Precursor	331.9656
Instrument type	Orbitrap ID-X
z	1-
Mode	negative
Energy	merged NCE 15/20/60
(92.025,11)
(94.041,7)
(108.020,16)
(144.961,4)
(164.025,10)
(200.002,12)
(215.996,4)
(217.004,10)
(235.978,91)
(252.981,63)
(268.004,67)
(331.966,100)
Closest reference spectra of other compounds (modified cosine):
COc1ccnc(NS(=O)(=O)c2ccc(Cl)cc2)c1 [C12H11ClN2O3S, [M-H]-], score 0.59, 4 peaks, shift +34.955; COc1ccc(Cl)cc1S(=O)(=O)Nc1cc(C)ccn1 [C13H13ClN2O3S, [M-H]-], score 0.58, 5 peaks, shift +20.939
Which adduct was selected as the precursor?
[M-H]-
neutral_monoisotopic_mass:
332.9742
Which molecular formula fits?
C11H9Cl2N3O3S
Which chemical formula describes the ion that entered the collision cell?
C11H8Cl2N3O3S-
Index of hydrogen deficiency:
8
Candidate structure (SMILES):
COc1nccnc1NS(=O)(=O)c1cccc(Cl)c1Cl
